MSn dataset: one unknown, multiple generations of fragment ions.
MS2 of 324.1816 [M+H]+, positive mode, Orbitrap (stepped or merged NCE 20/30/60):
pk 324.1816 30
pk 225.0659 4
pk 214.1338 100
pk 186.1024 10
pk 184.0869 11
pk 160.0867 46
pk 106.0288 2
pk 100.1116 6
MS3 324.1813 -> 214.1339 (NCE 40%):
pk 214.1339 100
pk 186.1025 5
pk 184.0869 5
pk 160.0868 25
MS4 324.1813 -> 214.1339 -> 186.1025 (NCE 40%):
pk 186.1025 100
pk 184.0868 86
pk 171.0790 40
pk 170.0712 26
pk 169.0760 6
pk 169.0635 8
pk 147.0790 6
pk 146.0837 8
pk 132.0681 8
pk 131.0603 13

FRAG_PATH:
C18H22N5O+ -(C5H6N2O)-> C13H16N3+ -(C2H4)-> C11H12N3+
Q: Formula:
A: C18H21N5O
Q: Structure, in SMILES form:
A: Cc1ccc(OCC2CCN(c3nc4ccccc4n3C)C2)nn1
Q: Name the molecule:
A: 1-methyl-2-(3-{[(6-methylpyridazin-3-yl)oxy]methyl}pyrrolidin-1-yl)-1H-1,3-benzodiazole
